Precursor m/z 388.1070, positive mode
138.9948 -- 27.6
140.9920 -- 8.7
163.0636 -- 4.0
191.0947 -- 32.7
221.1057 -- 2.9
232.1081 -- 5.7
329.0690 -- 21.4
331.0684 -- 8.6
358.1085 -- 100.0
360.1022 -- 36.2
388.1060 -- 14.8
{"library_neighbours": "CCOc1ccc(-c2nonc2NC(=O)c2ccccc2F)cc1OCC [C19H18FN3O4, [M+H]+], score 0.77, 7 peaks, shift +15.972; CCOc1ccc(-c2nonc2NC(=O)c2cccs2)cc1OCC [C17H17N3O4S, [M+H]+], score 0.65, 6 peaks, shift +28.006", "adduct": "[M+H]+", "formula": "C19H18ClN3O4", "fragments": "232.1081 C12H14N3O2+; 138.9948 C7H4ClO+", "smiles": "CCOc1ccc(-c2nonc2NC(=O)c2ccc(Cl)cc2)cc1OCC", "name": "4-chloro-N-[4-(3,4-diethoxyphenyl)-1,2,5-oxadiazol-3-yl]benzamide", "instrument": "Bruker timsTOF Pro 2", "collision_energy": "20 eV", "ccs": "194.6"}
